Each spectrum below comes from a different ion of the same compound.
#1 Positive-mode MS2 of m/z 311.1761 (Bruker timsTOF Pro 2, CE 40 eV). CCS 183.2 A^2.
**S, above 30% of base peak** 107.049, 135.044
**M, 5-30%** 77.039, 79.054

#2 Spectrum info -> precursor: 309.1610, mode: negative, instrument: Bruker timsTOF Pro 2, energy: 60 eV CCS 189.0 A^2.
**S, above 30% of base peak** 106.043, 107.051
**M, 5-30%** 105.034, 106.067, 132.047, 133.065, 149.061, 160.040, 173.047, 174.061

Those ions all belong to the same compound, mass 310.1688 from 311.1761 as [M+H]+; 310.1683 from 309.1610 as [M-H]-.
FORMULA	C19H22N2O2
FRAGMENTS	from the [M+H]+ precursor, 135.044 C8H7O2+; 107.049 C7H7O+; 79.054 C6H7+; 77.039 C6H5+
SMILES	Oc1cc(C(=O)N2CCN(c3cccc(C)c3)CC2)ccc1C
NAME	2-methyl-5-[4-(3-methylphenyl)piperazine-1-carbonyl]phenol
